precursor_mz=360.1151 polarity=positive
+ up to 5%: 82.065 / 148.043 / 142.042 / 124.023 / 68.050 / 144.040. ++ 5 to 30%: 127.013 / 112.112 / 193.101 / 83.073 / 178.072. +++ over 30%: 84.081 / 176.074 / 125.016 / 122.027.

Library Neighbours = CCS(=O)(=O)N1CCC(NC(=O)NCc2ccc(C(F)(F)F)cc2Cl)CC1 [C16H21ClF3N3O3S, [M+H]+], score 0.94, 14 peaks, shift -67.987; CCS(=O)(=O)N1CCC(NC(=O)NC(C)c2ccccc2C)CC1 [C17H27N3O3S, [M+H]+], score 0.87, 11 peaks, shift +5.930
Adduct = [M+H]+
Candidate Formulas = C15H22ClN3O3S (+2.2 ppm), C14H27Cl2NO3S (-2.9 ppm), C13H18FN5O4S (+4.1 ppm), C10H22N3O9P (-4.3 ppm), C10H23Cl2N7OS (+4.6 ppm); 95 CHNOPSFCl formulas within 10 ppm
Formula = C15H22ClN3O3S
Fragments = 176.074 C7H14NO2S+, 125.016 C7H6Cl+, 84.081 C5H10N+
Smiles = CCS(=O)(=O)N1CCC(NC(=O)NCc2ccccc2Cl)CC1
Instrument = Bruker timsTOF Pro 2
Collision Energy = 40 eV
Ccs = 176.5
